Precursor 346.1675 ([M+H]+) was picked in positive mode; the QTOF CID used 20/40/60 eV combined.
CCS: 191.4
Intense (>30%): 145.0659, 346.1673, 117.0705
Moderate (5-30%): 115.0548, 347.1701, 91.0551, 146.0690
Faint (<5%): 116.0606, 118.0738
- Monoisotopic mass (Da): 345.1590
- Which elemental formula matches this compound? C20H19N5O
- Which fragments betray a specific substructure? 91.0551 = benzyl/tropylium
- Exam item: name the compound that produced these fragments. 3-[7-(2,3-dihydro-1H-indene-5-carbonyl)-5H,6H,7H,8H-[1,2,4]triazolo[4,3-a]pyrazin-3-yl]pyridine
- Propose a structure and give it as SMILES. O=C(c1ccc2c(c1)CCC2)N1CCn2c(nnc2-c2cccnc2)C1
